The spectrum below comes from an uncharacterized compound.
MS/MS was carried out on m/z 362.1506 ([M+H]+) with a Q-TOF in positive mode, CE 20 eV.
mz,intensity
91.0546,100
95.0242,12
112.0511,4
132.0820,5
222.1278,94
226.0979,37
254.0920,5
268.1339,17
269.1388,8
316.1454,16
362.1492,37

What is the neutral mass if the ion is [M+H]+? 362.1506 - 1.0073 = 361.1433 Da.
Formula: C21H19N3O3, +1.9 ppm, RDBE 14 (one of 81 candidates at 10 ppm).
Fragment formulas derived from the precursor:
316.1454 C20H18N3O+, loss of formic acid (or H2O + CO) (CH2O2)
254.0920 C14H12N3O2+, loss of C7H8O
226.0979 C13H12N3O+, loss of C8H8O2
95.0242 C4H3N2O+, loss of C17H17NO2
91.0546 C7H7+, loss of C14H13N3O3; benzyl/tropylium
Observed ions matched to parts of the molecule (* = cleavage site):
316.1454 *C1(NC(=O)c2cnn(Cc3ccccc3)c2)Cc2ccccc2C1
254.0920 *C(=O)C1(NC(=O)c2cnn(*)c2)Cc2ccccc2C1
226.0979 *n1cc(C(=O)NC2(*)Cc3ccccc3C2)cn1
95.0242 *C(=O)c1cnn(*)c1
We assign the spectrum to 2-(1-benzyl-1H-pyrazole-4-amido)-2,3-dihydro-1H-indene-2-carboxylic acid, formula C21H19N3O3, SMILES c1(C(=O)NC2(C(=O)O)Cc3ccccc3C2)cnn(Cc2ccccc2)c1.
